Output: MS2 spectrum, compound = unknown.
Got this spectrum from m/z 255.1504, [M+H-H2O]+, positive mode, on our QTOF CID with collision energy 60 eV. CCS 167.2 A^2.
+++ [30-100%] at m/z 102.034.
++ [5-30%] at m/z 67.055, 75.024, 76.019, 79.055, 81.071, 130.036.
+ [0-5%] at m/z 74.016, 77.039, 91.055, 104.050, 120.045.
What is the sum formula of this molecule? C16H20N2O2
Groups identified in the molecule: amide; alcohol; nitrile; benzene ring
Give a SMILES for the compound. c1cc(C#N)cc(C(=O)NCC2(O)CCCCCC2)c1
